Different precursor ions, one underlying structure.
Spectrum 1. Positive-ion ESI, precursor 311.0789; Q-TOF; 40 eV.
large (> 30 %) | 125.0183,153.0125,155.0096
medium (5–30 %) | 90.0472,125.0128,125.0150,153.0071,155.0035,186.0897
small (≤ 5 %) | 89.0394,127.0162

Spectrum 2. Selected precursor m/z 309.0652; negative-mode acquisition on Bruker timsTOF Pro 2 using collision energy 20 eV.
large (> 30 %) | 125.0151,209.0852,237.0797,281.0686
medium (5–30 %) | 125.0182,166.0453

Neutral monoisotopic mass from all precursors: 310.0716 from 311.0789 as [M+H]+, 310.0725 from 309.0652 as [M-H]-.
formula: C14H15ClN2O4
fragments: from the [M-H]- precursor, 281.0686 C13H14ClN2O3-; 237.0797 C12H14ClN2O-; 209.0852 C11H14ClN2-
smiles: c1(C)cccc(C(=O)N2CCN(C(=O)C(=O)O)CC2)c1Cl
